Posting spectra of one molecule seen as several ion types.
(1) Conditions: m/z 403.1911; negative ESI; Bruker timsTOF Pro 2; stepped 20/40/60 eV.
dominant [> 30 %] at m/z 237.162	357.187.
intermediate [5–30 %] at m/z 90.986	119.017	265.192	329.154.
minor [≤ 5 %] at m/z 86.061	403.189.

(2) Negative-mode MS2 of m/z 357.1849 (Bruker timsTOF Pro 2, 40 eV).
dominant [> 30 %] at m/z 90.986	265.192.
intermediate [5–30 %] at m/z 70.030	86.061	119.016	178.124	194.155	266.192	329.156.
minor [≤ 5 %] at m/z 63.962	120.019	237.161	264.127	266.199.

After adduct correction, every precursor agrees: 358.1929 from 403.1911 as [M+HCOO]-; 358.1922 from 357.1849 as [M-H]-.
{"formula": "C17H30N2O4S", "fragments": "from the [M+HCOO]- precursor, 357.187 C17H29N2O4S-, 265.192 C15H25N2O2-, 237.162 C13H21N2O2-, 119.017 C4H7O2S-, 90.986 C2H3O2S-", "smiles": "CCCC(=O)NCC1CCC(CNC(=O)C2CCCS2(=O)=O)CC1", "name": "1,1-dioxo-N-{[(1r,4r)-4-(butanamidomethyl)cyclohexyl]methyl}-1lambda6-thiolane-2-carboxamide"}
